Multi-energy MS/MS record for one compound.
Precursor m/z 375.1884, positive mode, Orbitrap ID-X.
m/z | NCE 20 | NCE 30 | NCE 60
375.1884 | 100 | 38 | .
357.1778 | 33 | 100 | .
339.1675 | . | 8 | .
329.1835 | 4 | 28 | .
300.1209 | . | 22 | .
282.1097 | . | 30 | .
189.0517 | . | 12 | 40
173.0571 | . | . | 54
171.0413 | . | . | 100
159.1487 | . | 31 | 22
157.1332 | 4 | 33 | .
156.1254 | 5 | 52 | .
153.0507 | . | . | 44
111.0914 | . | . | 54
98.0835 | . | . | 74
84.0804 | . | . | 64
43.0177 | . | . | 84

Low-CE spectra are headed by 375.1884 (C18H26F3N2O3+); high-CE spectra are headed by 171.0413 (C9H6F3+).
adduct	[M+H]+
fragments	357.1778 C18H24F3N2O2+; 329.1835 C17H24F3N2O+; 300.1209 C15H17F3NO2+; 282.1097 C15H15F3NO+; 189.0517 C9H8F3O+; 173.0571 C9H8F3+; 171.0413 C9H6F3+; 159.1487 C8H19N2O+
formula	C18H25F3N2O3
smiles	CC(O)CN1CCN(C(=O)C(C)(O)c2ccccc2C(F)(F)F)CC1C
